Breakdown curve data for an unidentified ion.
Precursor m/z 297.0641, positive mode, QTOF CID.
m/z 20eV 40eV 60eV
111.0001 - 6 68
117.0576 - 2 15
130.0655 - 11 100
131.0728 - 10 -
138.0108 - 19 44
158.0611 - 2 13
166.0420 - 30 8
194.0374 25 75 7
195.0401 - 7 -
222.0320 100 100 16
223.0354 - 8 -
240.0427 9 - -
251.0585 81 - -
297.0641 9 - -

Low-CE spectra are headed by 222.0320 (C11H9ClNO2+); high-CE spectra are headed by 130.0655 (C9H8N+).
Adduct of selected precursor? [M+H]+. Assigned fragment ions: 251.0585 C12H12ClN2O2+, 222.0320 C11H9ClNO2+, 194.0374 C10H9ClNO+, 166.0420 C9H9ClN+, 158.0611 C10H8NO+, 138.0108 C7H5ClN+, 131.0728 C9H9N+, 130.0655 C9H8N+. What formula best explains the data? C13H13ClN2O4. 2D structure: C1(=O)C(C(=O)NCC(=O)O)CCN1c1cccc(Cl)c1. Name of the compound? 2-{[1-(3-chlorophenyl)-2-oxopyrrolidin-3-yl]formamido}acetic acid.
